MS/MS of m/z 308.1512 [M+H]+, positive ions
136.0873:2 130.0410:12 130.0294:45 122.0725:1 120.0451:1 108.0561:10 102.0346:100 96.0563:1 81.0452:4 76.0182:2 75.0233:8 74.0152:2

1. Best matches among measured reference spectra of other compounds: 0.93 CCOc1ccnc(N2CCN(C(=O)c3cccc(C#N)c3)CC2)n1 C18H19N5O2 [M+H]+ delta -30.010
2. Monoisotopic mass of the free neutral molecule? 307.1433
3. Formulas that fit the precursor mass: C14H18FN5O2 (-1.7 ppm), C17H17N5O (+2.0 ppm), C9H21N7O3S (+4.1 ppm), C12H17F4N5 (+6.2 ppm), C15H27Cl2NO (-9.9 ppm); 25 CHNOPSFCl formulas within 10 ppm
4. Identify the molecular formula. C17H17N5O
5. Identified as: 4-[4-(pyridazin-3-yl)-1,4-diazepane-1-carbonyl]benzonitrile
6. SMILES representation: N#Cc1ccc(C(=O)N2CCCN(c3cccnn3)CC2)cc1
7. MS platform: Bruker timsTOF Pro 2
8. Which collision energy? 60 eV
9. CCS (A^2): 172.7
